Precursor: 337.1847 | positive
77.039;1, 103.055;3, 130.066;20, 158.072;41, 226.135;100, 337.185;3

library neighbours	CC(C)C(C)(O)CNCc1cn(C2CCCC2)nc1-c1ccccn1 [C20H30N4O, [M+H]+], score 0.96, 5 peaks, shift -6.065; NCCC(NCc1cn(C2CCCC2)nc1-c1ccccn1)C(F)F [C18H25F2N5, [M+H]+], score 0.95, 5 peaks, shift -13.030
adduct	[M+H]+
formula	C17H22F2N4O
precursor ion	C17H23F2N4O+
fragments	226.135 C11H17FN3O+; 130.066 C9H8N+
groups	alcohol, secondary amine, pyridine, pyrazole
smiles	OCC(F)(F)CNCc1cn(C2CCCC2)nc1-c1ccccn1
instrument	Bruker timsTOF Pro 2
collision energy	20/40/60 eV combined
ccs	180.2
